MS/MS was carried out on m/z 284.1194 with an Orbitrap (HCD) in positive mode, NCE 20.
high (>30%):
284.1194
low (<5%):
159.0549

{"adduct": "[M+H]+", "formula": "C16H14FN3O", "smiles": "Cc1ccc(F)cc1NC(=O)c1ccc2c(c1)ncn2C"}
